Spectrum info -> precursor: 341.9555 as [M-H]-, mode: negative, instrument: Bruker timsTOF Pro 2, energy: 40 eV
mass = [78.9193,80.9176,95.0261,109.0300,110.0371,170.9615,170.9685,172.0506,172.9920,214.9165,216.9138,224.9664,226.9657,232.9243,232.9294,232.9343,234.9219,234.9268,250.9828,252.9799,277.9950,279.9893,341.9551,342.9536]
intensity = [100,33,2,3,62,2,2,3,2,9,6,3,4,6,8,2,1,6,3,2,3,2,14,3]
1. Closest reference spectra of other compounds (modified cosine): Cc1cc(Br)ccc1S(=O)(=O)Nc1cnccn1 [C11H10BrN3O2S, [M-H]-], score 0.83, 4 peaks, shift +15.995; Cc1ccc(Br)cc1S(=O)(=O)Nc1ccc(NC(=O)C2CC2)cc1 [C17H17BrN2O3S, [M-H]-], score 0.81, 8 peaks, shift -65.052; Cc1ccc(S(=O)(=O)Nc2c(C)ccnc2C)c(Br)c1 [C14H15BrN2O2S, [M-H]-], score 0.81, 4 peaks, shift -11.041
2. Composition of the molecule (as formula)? C11H10BrN3O3S
3. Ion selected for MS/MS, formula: C11H9BrN3O3S-
4. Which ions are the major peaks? 214.9165 C7H4BrOS-; 110.0371 C4H4N3O-; 78.9193 Br-
5. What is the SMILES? Cc1ccc(Br)cc1S(=O)(=O)Nc1ccc(O)nn1
